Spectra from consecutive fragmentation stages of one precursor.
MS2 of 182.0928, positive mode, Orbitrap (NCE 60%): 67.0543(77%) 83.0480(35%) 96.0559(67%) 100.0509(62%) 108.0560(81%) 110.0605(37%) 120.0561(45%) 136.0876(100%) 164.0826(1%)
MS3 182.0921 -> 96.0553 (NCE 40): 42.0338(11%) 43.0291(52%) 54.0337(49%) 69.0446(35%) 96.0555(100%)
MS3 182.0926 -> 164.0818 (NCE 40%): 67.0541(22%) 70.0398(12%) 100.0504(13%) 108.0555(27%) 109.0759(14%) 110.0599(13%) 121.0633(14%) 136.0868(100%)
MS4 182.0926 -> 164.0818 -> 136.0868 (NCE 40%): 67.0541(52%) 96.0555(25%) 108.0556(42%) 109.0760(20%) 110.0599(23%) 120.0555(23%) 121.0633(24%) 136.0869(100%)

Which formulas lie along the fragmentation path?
C8H12N3O2+ -(C4H6O2)-> C4H6N3+
C8H12N3O2+ -(H2O)-> C8H10N3O+ -(CO)-> C7H10N3+
adduct: [M+H]+
formula: C8H11N3O2
smiles: O=C(O)C1CCc2nncn2CC1
